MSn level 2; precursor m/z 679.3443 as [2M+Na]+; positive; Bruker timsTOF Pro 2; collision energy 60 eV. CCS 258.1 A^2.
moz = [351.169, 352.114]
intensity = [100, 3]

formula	C19H24N2O3
precursor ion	C38H48N4NaO6+
